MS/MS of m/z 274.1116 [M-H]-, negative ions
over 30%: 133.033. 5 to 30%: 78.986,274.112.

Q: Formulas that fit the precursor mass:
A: C12H21NO4S (-0.9 ppm), C10H15F2N5O2 (-1.8 ppm), C13H14FN5O (+2.3 ppm), C14H23Cl2N (-6.8 ppm); 19 CHNOPSFCl formulas within 10 ppm
Q: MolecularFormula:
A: C12H21NO4S
Q: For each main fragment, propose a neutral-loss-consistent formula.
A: 133.033 C5H9O2S-, 78.986 CH3O2S-
Q: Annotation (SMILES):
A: COC1CCCC1NC(=O)C1(S(C)(=O)=O)CCC1
Q: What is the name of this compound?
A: 1-methanesulfonyl-N-(2-methoxycyclopentyl)cyclobutane-1-carboxamide
Q: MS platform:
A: Bruker timsTOF Pro 2
Q: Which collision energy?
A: 20 eV
Q: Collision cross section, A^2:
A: 162.1
